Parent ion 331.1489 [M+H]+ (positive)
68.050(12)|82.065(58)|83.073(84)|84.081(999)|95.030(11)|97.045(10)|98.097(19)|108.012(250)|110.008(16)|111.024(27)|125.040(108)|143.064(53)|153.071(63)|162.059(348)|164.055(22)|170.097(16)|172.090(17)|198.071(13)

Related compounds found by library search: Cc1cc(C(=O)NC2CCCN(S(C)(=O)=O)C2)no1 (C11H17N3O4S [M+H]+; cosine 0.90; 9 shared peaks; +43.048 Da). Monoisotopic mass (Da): 330.1413. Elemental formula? C15H23FN2O3S. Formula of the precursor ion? C15H24FN2O3S+. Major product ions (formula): 162.059 C6H12NO2S+; 108.012 C2H6NO2S+; 84.081 C5H10N+. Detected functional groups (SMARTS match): secondary amine, sulfonamide, benzene ring, piperidine, aryl fluoride. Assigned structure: CC(COc1ccc(F)cc1)NC1CCN(S(C)(=O)=O)CC1. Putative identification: N-[1-(4-fluorophenoxy)propan-2-yl]-1-methanesulfonylpiperidin-4-amine. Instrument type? Bruker timsTOF Pro 2. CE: 40 eV. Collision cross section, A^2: 174.7.
